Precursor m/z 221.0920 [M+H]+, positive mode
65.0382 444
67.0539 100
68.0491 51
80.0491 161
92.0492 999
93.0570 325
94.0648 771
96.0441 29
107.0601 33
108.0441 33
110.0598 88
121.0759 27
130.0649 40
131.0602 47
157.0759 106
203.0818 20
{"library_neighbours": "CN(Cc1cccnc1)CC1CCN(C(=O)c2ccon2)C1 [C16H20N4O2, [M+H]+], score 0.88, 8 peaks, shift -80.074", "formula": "C11H12N2O3", "precursor_ion": "C11H13N2O3+", "fragments": "157.0759 C10H9N2+, 94.0648 C6H8N+, 93.0570 C6H7N+, 92.0492 C6H6N+, 80.0491 C5H6N+", "smiles": "O=C(O)C1CC(=O)N(Cc2cccnc2)C1", "instrument": "Orbitrap ID-X", "collision_energy": "NCE 60%"}
